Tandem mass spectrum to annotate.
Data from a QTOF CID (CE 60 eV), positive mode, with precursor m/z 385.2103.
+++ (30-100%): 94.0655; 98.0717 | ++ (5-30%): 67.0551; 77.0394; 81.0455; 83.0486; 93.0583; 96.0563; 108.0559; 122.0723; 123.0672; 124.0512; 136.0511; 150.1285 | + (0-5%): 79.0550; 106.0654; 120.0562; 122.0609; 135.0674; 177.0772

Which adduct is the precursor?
[M+H]+
Neutral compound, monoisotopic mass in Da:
384.2022
Which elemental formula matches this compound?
C18H24N8O2
Which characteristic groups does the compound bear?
amide; pyrazole
Predicted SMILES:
n1nn(CC(C)C)c2c1CCC(c1nc(CC(=O)Nc3ccn(C)n3)no1)C2
